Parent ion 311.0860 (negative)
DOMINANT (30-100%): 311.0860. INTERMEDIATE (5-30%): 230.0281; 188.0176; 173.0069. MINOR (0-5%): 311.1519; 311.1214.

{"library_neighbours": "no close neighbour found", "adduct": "[M-H]-", "formula": "C14H17FN2O3S", "smiles": "Cc1cc(F)ccc1S(=O)(=O)NCC(O)c1cccn1C", "instrument": "Orbitrap ID-X", "collision_energy": "NCE 20"}
